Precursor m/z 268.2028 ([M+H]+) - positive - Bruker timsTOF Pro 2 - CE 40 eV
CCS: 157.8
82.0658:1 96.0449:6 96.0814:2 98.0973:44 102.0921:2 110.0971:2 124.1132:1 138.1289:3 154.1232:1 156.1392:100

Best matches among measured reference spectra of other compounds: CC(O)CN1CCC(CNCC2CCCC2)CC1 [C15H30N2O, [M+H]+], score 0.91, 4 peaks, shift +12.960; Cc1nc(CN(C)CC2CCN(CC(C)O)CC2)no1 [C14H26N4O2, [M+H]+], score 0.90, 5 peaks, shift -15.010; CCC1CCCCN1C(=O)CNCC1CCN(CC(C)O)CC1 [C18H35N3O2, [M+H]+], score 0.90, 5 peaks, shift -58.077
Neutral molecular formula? C14H25N3O2
Which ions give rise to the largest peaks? 156.1392 C9H18NO+; 98.0973 C6H12N+; 96.0449 C5H6NO+
Best-matching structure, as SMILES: Cc1cc(CNCC2CCN(CC(C)O)CC2)on1
